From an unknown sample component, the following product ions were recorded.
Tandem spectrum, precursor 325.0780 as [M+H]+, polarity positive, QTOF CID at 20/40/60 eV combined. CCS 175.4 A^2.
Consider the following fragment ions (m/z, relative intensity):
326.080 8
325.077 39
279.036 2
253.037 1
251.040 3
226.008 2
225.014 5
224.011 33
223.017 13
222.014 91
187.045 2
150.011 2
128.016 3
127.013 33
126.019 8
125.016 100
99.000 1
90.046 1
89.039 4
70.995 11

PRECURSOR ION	C15H18ClN2O2S+
FORMULA	C15H17ClN2O2S
RDBE	8
SMILES	CCOCC(=O)NCc1csc(Cc2ccc(Cl)cc2)n1
